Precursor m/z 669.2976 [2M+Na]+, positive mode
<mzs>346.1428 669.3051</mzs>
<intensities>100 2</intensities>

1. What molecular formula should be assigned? C17H22FNO4
2. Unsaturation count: 7
3. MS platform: Bruker timsTOF Pro 2
4. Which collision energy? 20 eV
5. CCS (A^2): 229.1
